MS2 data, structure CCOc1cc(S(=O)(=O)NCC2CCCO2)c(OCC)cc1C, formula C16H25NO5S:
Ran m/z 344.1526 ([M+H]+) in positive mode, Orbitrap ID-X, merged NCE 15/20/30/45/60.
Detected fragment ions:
84.0806 254 C5H10N+
91.0539 78
95.0852 87
123.0438 177
124.0516 225
139.0388 132
144.0804 90
151.0753 247 C9H11O2+
152.0832 86 C9H12O2+
164.0376 78 C5H10NO3S+
179.1068 125 C11H15O2+
180.1145 999 C11H16O2+
199.0423 148 C9H11O3S+
213.0772 199
280.1908 81
344.1506 312
